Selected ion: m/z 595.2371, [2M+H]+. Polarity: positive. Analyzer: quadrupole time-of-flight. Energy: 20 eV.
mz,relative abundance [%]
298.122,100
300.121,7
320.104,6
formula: C13H19N3O3S
fragments: 298.122 C13H20N3O3S+
